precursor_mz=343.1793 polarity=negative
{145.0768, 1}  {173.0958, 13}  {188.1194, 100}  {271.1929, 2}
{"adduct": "[M-H]-", "formula": "C18H24N4O3", "smiles": "Cc1nn(C)c2nc(C(C)C)cc(C(=O)NC3(C(=O)O)CCCC3)c12", "name": "1-[1,3-dimethyl-6-(propan-2-yl)-1H-pyrazolo[3,4-b]pyridine-4-amido]cyclopentane-1-carboxylic acid", "instrument": "Bruker timsTOF Pro 2", "collision_energy": "40 eV", "ccs": "193.2"}
